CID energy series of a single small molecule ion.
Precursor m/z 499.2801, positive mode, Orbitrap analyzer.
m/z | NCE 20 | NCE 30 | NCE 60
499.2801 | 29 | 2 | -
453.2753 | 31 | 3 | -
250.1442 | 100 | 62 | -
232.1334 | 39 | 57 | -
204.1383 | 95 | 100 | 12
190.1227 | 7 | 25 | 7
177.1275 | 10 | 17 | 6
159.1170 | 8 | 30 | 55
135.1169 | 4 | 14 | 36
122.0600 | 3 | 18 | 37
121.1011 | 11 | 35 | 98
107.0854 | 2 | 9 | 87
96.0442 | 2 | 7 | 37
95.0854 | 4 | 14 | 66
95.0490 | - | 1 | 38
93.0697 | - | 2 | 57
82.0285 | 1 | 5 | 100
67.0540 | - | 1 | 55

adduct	[M+H]+
fragments	453.2753 C27H37N2O4+; 82.0285 C4H4NO+
formula	C28H38N2O6
class	Macrolides and analogues
smiles	CC1=CC(C)CC(C)C(Cc2cnco2)OC(=O)C(C)=CC(C)CC(C)C(Cc2cnco2)OC1=O
name	FW-04-806
